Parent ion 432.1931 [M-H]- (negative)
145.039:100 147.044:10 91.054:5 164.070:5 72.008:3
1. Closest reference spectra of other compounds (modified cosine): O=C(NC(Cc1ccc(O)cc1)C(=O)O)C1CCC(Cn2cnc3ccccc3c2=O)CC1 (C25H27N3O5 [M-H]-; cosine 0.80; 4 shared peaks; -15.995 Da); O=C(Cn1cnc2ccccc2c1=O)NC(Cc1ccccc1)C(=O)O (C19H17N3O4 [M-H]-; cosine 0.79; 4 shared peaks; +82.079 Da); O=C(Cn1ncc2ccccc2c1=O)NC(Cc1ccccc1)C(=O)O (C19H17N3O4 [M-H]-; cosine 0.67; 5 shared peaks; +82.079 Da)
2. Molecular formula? C25H27N3O4
3. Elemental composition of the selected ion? C25H26N3O4-
4. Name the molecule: N-()trans-4-)(4-oxoquinazolin-3(4H)-yl)methyl(cyclohexylcarbonyl)-L-phenylalanine
5. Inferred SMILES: C1CC(C(=O)NC(Cc2ccccc2)C(=O)O)CCC1Cn1cnc2ccccc2c1=O
6. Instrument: Orbitrap ID-X
7. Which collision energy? NCE 60%
